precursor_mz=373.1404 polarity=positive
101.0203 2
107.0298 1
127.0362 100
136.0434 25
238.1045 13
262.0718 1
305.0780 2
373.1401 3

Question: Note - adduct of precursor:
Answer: [M+H]+
Question: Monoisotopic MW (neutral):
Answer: 372.1319
Question: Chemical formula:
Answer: C17H22F2N2O3S
Question: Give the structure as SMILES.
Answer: O=C(N1CCS(=O)(=O)CC1)N(Cc1c(F)cccc1F)C1CCCC1
Question: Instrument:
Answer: Bruker timsTOF Pro 2
Question: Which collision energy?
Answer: 20/40/60 eV combined
